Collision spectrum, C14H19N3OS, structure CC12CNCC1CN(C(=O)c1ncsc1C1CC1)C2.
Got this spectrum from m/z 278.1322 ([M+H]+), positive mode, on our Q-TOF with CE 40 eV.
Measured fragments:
strong [30-100%]: 97.0111 124.0219 [C6H6NS+] 152.0167 [C7H6NOS+]
medium [5-30%]: 80.0501 [C5H6N+] 154.0324 [C7H8NOS+]
weak [0-5%]: 82.0658 [C5H8N+] 125.1076 [C7H13N2+] 126.0011 [C5H4NOS+] 126.0375 [C6H8NS+] 136.0221 [C7H6NS+] 138.0377 260.1215 [C14H18N3S+]
CCS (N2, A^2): 164.8
